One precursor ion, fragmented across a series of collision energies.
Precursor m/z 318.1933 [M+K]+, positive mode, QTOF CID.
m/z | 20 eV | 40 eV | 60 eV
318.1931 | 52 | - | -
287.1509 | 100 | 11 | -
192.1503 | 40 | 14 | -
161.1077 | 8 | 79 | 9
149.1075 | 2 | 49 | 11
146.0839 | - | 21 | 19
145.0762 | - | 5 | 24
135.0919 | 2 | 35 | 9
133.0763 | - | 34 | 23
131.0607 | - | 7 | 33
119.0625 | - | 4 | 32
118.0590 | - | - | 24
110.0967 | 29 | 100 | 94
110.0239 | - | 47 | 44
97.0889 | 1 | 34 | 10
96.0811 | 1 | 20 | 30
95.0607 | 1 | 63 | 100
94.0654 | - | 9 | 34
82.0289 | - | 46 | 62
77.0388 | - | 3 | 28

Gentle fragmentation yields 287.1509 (C15H24KN2O+) as the main ion, while stronger fragmentation makes 95.0607 (C5H7N2+) the main ion.
Fragments: 287.1509 C15H24KN2O+, 192.1503 C11H18N3+, 161.1077 C10H13N2+, 149.1075 C9H13N2+, 146.0839 C9H10N2+, 135.0919 C8H11N2+, 133.0763 C8H9N2+, 110.0967 C7H12N+
Formula: C16H29N3O
Smiles: CNC(=O)CN1CCC(NC2CCC3CCC2C3)CC1
